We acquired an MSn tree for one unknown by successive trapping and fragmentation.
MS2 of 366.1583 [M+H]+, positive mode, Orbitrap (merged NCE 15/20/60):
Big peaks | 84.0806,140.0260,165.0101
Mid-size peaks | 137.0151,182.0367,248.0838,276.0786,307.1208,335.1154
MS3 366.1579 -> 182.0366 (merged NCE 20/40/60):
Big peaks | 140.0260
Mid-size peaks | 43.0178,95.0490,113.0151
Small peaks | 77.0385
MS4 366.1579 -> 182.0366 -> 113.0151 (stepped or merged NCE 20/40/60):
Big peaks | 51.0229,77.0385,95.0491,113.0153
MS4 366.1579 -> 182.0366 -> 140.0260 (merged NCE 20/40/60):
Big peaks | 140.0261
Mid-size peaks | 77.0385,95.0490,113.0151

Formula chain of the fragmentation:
C18H25ClN3O3+ -(C9H16N2O2)-> C9H9ClNO+ -(C3H3NO)-> C6H6Cl+
C18H25ClN3O3+ -(C9H16N2O2)-> C9H9ClNO+ -(C2H2O)-> C7H7ClN+
Question: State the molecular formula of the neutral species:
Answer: C18H24ClN3O3
Question: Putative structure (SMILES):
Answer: CNC(=O)C1(NC(=O)CC(NC(C)=O)c2ccc(Cl)cc2)CCCC1
Question: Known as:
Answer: 1-[3-(4-chlorophenyl)-3-acetamidopropanamido]-N-methylcyclopentane-1-carboxamide
